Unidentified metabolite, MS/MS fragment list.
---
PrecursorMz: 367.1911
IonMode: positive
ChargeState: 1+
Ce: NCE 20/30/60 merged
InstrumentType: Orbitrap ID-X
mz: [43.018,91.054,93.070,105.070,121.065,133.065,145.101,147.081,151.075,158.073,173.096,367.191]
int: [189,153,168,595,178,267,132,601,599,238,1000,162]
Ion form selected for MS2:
[M+H]+
Neutral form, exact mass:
366.1831
Q: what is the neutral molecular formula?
C23H26O4
What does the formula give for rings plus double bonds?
11
Assign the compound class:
Steroids and steroid derivatives / Pregnane steroids
Any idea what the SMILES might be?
CC(=O)OCC(=O)C1=CCC2C3CCC4=CC(=O)C=CC4(C)C3=CCC12C
